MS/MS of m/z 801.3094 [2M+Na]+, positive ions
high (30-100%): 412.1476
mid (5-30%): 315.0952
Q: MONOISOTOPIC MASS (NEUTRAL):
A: 389.1587
Q: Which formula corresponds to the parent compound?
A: C19H23N3O6
Q: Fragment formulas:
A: 412.1476 C19H23N3NaO6+
Q: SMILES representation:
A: COc1cc2c(=O)n(CCCC(=O)N3CCCC3C(=O)O)cnc2cc1OC
Q: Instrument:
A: Bruker timsTOF Pro 2
Q: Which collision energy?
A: 20/40/60 eV combined
Q: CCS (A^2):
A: 271.8
